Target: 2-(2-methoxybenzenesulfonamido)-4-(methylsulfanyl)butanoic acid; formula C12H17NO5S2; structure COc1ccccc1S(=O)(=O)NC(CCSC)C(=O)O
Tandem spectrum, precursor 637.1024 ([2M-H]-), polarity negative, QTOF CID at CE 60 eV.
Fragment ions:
 ProductMz norm. int. Annotation
--------------------------------
  171.0129        100   C7H7O3S-
  186.0231         62  C7H8NO3S-
  107.0502         18     C7H7O-
   77.0390         10      C6H5-
  318.0475          9 C12H16NO5S2-
  107.0538          5   C4H11OS-
  212.0385          5 C9H10NO3S-
